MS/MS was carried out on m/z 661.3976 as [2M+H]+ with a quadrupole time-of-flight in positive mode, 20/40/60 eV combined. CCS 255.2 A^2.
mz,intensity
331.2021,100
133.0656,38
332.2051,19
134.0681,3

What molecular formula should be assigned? C19H26N2O3. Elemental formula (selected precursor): C38H53N4O6+. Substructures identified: amide, benzene ring, piperidine. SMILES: CCc1ccccc1C(=O)N1CCC(C2OCCC2C(N)=O)CC1.
